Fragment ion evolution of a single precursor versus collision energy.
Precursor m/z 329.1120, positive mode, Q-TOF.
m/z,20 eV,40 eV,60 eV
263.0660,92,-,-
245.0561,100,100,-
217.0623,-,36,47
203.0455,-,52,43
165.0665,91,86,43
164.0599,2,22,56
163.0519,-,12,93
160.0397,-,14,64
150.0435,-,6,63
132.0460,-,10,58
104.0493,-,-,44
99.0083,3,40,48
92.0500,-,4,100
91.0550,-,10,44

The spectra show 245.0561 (C12H9N2O4+) as the strongest signal at low energy, with 92.0500 (C6H6N+) taking its place at high energy.
- Which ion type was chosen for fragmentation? [M+H]+
- Main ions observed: 263.0660 C12H11N2O5+; 245.0561 C12H9N2O4+; 217.0623 C11H9N2O3+; 203.0455 C10H7N2O3+; 165.0665 C8H9N2O2+; 164.0599 C8H8N2O2+; 163.0519 C8H7N2O2+; 160.0397 C9H6NO2+
- Neutral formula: C17H16N2O5
- Which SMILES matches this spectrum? Cn1c(=O)oc2cc(NC(=O)C3C4C=CC(C4)C3C(=O)O)ccc21
